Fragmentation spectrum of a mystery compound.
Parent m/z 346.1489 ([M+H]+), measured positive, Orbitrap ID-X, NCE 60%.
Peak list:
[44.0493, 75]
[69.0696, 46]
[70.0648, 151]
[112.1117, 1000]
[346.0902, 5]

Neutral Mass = 345.1423
Formula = C17H20FN5S
Rdbe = 10
Groups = tertiary amine; thioether; benzene ring; piperidine; aryl fluoride
Smiles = CC1CCN(Cc2nnc3n2N=C(c2ccc(F)cc2)CS3)CC1
